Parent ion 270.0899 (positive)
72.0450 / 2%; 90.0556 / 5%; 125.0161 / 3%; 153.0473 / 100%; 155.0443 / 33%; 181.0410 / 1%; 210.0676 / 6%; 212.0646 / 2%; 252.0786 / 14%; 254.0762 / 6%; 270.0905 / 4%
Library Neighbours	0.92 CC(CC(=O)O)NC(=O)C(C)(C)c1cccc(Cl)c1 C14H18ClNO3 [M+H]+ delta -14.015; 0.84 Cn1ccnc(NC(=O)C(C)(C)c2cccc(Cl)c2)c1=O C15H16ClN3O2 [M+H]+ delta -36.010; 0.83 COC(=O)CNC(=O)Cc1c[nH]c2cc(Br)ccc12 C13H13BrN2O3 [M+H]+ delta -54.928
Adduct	[M+H]+
Formula	C13H16ClNO3
Fragments	252.0786 C13H15ClNO2+; 210.0676 C11H13ClNO+; 153.0473 C9H10Cl+
Smiles	CC(C)(C(=O)NCCC(=O)O)c1cccc(Cl)c1
Instrument	Bruker timsTOF Pro 2
Collision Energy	20 eV
Ccs	161.6
